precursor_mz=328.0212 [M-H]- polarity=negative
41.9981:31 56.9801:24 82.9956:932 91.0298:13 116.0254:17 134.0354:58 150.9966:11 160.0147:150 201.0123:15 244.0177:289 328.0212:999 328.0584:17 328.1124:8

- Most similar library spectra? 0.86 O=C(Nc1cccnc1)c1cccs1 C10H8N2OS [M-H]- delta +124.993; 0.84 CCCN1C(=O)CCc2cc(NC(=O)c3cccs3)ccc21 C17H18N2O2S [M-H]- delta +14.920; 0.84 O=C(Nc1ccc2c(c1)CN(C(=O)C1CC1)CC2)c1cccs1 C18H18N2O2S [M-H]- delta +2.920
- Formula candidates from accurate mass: C15H11N3O2S2 (-2.4 ppm), C8H13Cl2N5O5 (-2.7 ppm), C15H5F6NO (+2.9 ppm), C9H16ClF4NOS2 (-4.0 ppm), C12H13Cl2N5S (+4.9 ppm); 51 CHNOPSFCl formulas within 5 ppm
- Best-fit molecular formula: C15H11N3O2S2
- Is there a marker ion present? 41.9981 = cyanate
- Count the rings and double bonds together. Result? 12
- Top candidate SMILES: O=C(Nc1cccc(NC(=O)c2cccs2)n1)c1cccs1
- Which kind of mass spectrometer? Orbitrap ID-X
- CE: merged NCE 20/45/60
